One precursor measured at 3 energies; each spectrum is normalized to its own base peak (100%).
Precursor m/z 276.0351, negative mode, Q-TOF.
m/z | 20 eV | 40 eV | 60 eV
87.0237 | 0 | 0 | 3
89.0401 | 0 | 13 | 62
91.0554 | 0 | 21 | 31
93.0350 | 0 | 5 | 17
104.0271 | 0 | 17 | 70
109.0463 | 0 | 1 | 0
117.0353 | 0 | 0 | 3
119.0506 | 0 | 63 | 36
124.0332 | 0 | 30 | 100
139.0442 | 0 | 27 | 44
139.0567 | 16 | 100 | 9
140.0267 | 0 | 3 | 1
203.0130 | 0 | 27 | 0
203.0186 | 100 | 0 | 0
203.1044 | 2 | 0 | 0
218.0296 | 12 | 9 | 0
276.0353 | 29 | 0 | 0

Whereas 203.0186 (C8H8FO3S-) is the most intense fragment under gentle conditions, 124.0332 (C7H5FO-) prevails under harsh ones.
What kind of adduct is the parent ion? [M-H]-
Peak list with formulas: 218.0296 C8H9FNO3S-, 203.0186 C8H8FO3S-, 139.0567 C8H8FO-, 124.0332 C7H5FO-, 119.0506 C8H7O-, 104.0271 C7H4O-, 91.0554 C7H7-, 89.0401 C7H5-
Proposed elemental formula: C10H12FNO5S
Q: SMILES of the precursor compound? COc1ccc(S(=O)(=O)NCC(=O)O)c(C)c1F
